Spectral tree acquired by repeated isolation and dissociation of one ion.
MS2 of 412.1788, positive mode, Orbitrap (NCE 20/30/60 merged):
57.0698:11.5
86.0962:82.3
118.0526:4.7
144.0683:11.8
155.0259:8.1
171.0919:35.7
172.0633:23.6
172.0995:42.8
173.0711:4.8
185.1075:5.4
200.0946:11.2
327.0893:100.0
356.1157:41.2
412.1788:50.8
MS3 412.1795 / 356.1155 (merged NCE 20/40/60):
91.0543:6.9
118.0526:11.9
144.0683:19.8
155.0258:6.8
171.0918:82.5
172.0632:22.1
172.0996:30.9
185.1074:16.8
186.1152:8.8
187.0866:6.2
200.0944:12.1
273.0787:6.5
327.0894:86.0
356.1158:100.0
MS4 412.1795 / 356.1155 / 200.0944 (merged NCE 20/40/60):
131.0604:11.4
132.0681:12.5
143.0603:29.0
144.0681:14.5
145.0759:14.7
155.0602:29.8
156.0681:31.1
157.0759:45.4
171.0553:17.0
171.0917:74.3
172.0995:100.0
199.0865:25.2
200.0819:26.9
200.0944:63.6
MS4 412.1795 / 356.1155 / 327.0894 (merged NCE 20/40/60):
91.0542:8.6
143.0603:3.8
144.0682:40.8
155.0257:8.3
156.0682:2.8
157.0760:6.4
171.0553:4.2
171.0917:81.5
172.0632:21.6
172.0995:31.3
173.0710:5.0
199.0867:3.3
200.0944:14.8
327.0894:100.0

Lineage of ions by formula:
C23H27ClN3O2+, minus C4H8 gives C19H19ClN3O2+, minus CH3N gives C18H16ClN2O2+
{"adduct": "[M+H]+", "formula": "C23H26ClN3O2", "smiles": "CC(C)(C)N1CC(c2nc3ccccc3n2CCOc2ccccc2Cl)CC1=O"}
